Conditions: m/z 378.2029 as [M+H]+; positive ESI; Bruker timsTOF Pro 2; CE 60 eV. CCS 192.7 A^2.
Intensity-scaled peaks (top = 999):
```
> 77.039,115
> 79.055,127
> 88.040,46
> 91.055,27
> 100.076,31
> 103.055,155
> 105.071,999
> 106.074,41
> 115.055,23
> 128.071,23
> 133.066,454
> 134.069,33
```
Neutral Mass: 377.1951
Precursor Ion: C19H28N3O5+
Fragments: 133.066 C9H9O+; 105.071 C8H9+; 103.055 C8H7+
Diagnostic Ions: 100.076 = methylene-morpholinium; 91.055 = benzyl/tropylium; 77.039 = phenyl
Formula: C19H27N3O5
Rdbe: 8
Groups: amide; urea; benzene ring; morpholine
Smiles: CCOCC1CN(C(=O)NCC(=O)NC2CCOc3ccccc32)CCO1
